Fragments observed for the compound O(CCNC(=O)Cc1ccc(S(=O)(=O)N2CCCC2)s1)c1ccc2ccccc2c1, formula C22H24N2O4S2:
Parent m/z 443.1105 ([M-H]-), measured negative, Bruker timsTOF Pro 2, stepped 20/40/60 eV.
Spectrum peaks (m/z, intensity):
strong (>30%): 143.050 [C10H7O-]
medium (5-30%): 134.029 [C4H8NO2S-] 230.031 [C9H12NO2S2-] 299.054
weak (<5%): 94.997 [C5H3S-] 164.015 164.017 [C8H6NOS-] 228.994 252.113 443.108 [C22H23N2O4S2-]
